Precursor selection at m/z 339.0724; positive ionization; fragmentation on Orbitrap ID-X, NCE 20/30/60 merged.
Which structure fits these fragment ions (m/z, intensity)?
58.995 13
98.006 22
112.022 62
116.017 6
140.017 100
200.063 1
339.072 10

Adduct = [M+H]+
Formula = C14H12F2N4O2S
Groups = pyridine; thiazole
Smiles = FC(F)COc1ncccc1-c1noc(CCc2nccs2)n1
